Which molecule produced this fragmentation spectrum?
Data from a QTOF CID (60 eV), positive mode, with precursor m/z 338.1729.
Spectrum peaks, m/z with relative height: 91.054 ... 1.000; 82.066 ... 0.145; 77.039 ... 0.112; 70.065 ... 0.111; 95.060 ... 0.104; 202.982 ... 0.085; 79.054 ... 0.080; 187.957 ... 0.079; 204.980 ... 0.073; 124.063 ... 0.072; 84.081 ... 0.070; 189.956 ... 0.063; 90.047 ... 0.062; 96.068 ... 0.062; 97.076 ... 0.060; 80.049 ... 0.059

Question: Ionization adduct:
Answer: [M+H]+
Question: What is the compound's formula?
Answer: C17H19N7O
Question: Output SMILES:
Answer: O=C(Cc1ccccc1)N1CCC(CNc2ccc3nnnn3n2)C1
